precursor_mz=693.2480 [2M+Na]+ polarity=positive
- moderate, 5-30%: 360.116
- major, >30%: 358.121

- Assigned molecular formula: C16H21N3O3S
- Precursor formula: C32H42N6NaO6S2+
- Instrument: Bruker timsTOF Pro 2
- Which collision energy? 20 eV
- CCS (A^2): 249.8
